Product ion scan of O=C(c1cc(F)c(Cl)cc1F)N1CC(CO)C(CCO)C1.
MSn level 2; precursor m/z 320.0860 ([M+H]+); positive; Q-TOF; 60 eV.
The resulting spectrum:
    96.985/124
    112.013/34
    146.981/999
    174.977/916
    175.990/27
CCS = 168.1
